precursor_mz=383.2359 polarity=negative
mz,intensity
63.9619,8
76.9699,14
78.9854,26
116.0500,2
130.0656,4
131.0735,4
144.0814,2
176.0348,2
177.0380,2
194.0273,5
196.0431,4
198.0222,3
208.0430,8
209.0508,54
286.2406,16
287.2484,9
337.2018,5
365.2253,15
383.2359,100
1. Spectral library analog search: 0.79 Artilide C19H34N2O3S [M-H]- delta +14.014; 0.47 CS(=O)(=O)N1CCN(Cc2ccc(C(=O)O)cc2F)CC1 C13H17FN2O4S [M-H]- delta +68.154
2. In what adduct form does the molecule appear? [M-H]-
3. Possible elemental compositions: C17H34F2N2O5 (-1.0 ppm), C17H38Cl2N4O (+2.4 ppm), C20H36N2O3S (-3.9 ppm); 23 CHNOPSFCl formulas within 5 ppm
4. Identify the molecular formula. C20H36N2O3S
5. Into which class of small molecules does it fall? Benzenoids > Benzene and substituted derivatives > Phenylbutylamines
6. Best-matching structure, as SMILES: CCCCCCCN(CC)CCCC(O)c1ccc(NS(C)(=O)=O)cc1
7. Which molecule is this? Ibutilide
8. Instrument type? Orbitrap ID-X
9. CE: NCE 20/45/60 merged
